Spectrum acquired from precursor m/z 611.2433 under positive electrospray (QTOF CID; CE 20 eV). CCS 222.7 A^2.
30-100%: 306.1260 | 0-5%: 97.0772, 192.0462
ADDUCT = [2M+H]+
FORMULA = C15H16FN3O3
SMILES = c12cc(C(=O)N3CCNC(=O)CC3)[nH]c1c(F)ccc2OC
